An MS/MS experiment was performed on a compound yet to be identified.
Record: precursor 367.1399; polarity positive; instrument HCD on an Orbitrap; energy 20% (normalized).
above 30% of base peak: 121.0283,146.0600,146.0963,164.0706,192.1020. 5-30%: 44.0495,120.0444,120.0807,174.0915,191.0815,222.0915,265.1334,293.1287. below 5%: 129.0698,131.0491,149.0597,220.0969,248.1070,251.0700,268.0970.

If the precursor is [M+H]+, then M = 367.1399 - 1.0073 = 366.1326 Da.
50 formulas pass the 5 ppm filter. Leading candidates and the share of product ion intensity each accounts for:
C19H18N4O4 -0.5 ppm, 100%
C10H20FN8O4P -0.8 ppm, 100%
C14H19ClN8O2 +1.8 ppm, 99%
Coverage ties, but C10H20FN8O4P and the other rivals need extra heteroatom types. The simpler C19H18N4O4 is right (-0.5 ppm; RDBE 13).
The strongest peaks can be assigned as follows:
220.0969 C12H14NO3+, loss of C7H5N3O
192.1020 C11H14NO2+, loss of C8H5N3O2
174.0915 C11H12NO+, loss of C8H7N3O3
164.0706 C9H10NO2+, loss of C10H9N3O2
146.0963 C10H12N+, loss of C9H7N3O4
146.0600 C9H8NO+, loss of C10H11N3O3
131.0491 C9H7O+, loss of C10H12N4O3
120.0807 C8H10N+, loss of C11H9N3O4; phenylalanine immonium
44.0495 C2H6N+, loss of C17H13N3O4
Note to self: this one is CC(C(=O)NC(Cc1ccccc1)C(=O)O)n1nnc2ccccc2c1=O, C19H18N4O4.
Stereochemistry: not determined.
